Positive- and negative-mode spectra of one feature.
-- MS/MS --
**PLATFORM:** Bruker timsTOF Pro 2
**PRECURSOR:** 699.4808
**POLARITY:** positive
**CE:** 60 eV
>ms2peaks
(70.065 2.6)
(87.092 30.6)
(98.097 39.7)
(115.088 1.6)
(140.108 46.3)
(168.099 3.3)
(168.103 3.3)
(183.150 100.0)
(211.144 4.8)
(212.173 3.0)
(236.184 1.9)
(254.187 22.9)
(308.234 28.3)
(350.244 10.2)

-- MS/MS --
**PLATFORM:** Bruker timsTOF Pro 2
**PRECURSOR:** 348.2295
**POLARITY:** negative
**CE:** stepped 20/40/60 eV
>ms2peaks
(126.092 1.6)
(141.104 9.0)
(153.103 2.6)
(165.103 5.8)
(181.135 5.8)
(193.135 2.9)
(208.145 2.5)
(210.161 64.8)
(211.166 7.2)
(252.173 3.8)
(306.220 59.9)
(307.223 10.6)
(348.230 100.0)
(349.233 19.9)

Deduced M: 349.2368 from 699.4808 as [2M+H]+, 349.2368 from 348.2295 as [M-H]-.
1. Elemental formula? C19H31N3O3
2. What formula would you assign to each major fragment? from the [M-H]- precursor, 306.220 C17H28N3O2-; 210.161 C11H20N3O-; 181.135 C10H17N2O-; 165.103 C9H13N2O-; 141.104 C7H13N2O-
3. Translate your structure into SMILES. CC(=O)NC(CC1CCC1)C(=O)NC1CCN(C(=O)CC2CCC2)C1
